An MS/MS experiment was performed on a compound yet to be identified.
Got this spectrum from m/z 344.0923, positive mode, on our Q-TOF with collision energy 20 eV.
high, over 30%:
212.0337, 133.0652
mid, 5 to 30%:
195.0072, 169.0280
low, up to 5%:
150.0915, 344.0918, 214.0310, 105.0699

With [M+H]+ as the ion type, we get M = 344.0923 - 1.0073 = 343.0850.
Of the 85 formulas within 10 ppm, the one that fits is C16H14ClN5O2 (+4.1 ppm, RDBE 12).
MS2 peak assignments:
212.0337 C7H7ClN5O+, loss of C9H8O
195.0072 C7H4ClN4O+, loss of C9H11NO
169.0280 C6H6ClN4+, loss of C10H9NO2
133.0652 C9H9O+, loss of C7H6ClN5O
Substructure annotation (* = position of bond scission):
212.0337 *NC(=O)Nc1nc2ccc(Cl)cn2n1
195.0072 *C(=O)Nc1nc2ccc(Cl)cn2n1
169.0280 *Nc1nc2ccc(Cl)cn2n1
133.0652 *C1c2ccccc2CC1O
All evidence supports C16H14ClN5O2 with the connectivity O=C(Nc1nc2ccc(Cl)cn2n1)NC1c2ccccc2CC1O.
